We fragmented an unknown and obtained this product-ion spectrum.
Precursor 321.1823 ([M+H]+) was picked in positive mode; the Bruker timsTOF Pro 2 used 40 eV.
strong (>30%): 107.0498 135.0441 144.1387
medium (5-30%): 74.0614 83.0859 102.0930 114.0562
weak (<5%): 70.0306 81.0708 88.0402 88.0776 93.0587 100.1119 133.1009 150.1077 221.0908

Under [M+H]+, neutral M equals 321.1823 - 1.0073 = 320.1750 Da.
Neutral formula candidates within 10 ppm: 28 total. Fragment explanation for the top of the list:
C15H21FN6O -3.3 ppm, 91%
C17H24N2O4 +4.4 ppm, 96%
C17H25ClN4 -5.5 ppm, 86%
C14H26ClFN4O -9.0 ppm, 76%
In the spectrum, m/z 114.0562 is attributed to C5H8NO2+ from C17H24N2O4, which C15H21FN6O cannot reproduce.
The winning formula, C17H24N2O4, shows a +4.4 ppm deviation and RDBE 7.
Candidate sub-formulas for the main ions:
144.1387 C8H18NO+, loss of C9H7NO3
135.0441 C8H7O2+, loss of C9H18N2O2
114.0562 C5H8NO2+, loss of C12H17NO2
107.0498 C7H7O+, loss of C10H18N2O3
102.0930 C5H12NO+, loss of C12H13NO3
88.0402 C3H6NO2+, loss of C14H19NO2
83.0859 C6H11+, loss of C11H14N2O4
74.0614 C3H8NO+, loss of C14H17NO3
70.0306 C3H4NO+, loss of C14H21NO3
The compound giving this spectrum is 4-({[3-(2-methylpropyl)morpholine-4-carbonyl]amino}methyl)benzoic acid, C17H24N2O4, SMILES CC(C)CC1COCCN1C(=O)NCc1ccc(C(=O)O)cc1.
